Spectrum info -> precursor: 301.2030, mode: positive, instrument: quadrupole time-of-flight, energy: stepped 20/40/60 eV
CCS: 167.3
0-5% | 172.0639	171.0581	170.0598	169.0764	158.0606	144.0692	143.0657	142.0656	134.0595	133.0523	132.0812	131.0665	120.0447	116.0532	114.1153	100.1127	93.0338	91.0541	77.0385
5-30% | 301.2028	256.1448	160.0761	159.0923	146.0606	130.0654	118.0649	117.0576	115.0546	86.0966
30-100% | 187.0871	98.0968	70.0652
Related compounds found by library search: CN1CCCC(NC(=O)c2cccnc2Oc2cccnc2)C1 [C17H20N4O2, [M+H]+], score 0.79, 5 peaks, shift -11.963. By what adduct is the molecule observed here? [M+H]+. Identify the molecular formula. C17H24N4O. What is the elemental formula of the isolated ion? C17H25N4O+. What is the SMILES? COc1ccccc1-n1nccc1CNCC1(N(C)C)CC1. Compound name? 1-[({[1-(2-methoxyphenyl)-1H-pyrazol-5-yl]methyl}amino)methyl]-N,N-dimethylcyclopropan-1-amine.
